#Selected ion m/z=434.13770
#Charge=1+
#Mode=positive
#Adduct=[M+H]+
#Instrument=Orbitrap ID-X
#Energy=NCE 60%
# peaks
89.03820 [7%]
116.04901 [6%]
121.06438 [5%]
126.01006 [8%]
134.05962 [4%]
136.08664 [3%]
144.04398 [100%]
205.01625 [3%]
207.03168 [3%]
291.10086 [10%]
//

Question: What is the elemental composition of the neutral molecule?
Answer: C23H20ClN5O2
Question: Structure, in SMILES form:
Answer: O=C(c1cc2ccccc2[nH]1)N1CCN(c2ccc(=O)n(-c3ccc(Cl)cc3)n2)CC1
Question: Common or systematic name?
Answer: 2-(4-CHLOROPHENYL)-6-[4-(1H-INDOLE-2-CARBONYL)PIPERAZIN-1-YL]-2,3-DIHYDROPYRIDAZIN-3-ONE
